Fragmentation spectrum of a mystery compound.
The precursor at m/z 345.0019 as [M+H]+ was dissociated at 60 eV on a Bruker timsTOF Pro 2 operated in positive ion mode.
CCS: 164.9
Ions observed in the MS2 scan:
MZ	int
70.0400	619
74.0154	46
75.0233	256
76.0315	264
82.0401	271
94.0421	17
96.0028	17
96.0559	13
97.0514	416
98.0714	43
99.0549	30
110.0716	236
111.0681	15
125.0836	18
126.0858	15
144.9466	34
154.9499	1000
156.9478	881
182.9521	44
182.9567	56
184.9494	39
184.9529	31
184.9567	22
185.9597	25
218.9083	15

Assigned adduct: [M+H]+. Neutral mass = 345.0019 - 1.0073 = 343.9946 Da.
The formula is C11H13BrN4O2S (+1.1 ppm, RDBE 7).
Key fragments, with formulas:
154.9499 C6H4Br+, loss of C5H10N4O2S
97.0514 C3H5N4+, loss of C8H9BrO2S
82.0401 C3H4N3+, loss of C8H10BrNO2S
76.0315 C6H4+, loss of C5H10BrN4O2S
70.0400 C2H4N3+, loss of C9H10BrNO2S
Bond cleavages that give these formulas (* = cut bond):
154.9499 *c1ccccc1Br
97.0514 *NCc1nncn1*
76.0315 *c1ccccc1*
70.0400 *c1nncn1*
Formula C11H13BrN4O2S - structure c1cccc(S(=O)(=O)NCc2nncn2CC)c1Br.
Be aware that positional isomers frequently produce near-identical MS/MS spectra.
